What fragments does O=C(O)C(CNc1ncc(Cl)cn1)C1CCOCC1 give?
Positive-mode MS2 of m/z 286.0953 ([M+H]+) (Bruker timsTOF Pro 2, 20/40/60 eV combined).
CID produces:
peak 85.9798 I=2
peak 107.0483 I=5 (C7H7O+)
peak 112.9905 I=8 (C4H2ClN2+)
peak 115.0060 I=10 (C4H4ClN2+)
peak 142.0170 I=100 (C5H5ClN3+)
peak 268.0850 I=16 (C12H15ClN3O2+)
peak 286.0956 I=4 (C12H17ClN3O3+)
CCS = 164.6
